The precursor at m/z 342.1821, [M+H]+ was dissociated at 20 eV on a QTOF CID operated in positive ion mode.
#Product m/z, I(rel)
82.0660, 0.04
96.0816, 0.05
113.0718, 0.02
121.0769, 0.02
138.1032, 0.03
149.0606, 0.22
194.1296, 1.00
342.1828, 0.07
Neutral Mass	341.1739
Precursor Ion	C19H24N3O3+
Fragments	194.1296 C10H16N3O+; 149.0606 C9H9O2+; 96.0816 C6H10N+
Formula	C19H23N3O3
Rdbe	10
Groups	amide, phenol, benzene ring, pyrrolidine
Smiles	CCc1nnc(C23CCC2CCN3C(=O)c2cccc(CC)c2O)o1
